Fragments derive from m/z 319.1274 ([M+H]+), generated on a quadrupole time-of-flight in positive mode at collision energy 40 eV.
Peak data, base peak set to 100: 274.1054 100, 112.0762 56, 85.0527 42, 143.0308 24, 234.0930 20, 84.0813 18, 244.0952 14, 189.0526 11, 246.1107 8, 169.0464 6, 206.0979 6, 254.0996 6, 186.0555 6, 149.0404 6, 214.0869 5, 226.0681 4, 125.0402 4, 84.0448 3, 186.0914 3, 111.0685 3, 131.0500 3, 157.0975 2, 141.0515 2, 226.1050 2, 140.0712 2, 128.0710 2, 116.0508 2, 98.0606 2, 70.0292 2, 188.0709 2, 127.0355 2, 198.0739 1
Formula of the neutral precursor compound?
C14H17F3N2O3
Connectivity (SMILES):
NC(=O)C1COCCN1CCOc1ccccc1C(F)(F)F
